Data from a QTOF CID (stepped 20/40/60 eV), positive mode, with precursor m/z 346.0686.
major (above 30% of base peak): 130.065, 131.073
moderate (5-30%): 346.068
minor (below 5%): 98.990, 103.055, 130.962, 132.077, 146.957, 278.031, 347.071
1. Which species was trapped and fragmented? [M+H]+
2. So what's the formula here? C16H15N3O2S2
3. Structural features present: aniline nitrogen, sulfonamide, benzene ring, thiophene, pyrazole
4. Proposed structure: O=S(=O)(c1cccs1)N1CC(n2cccn2)Cc2ccccc21
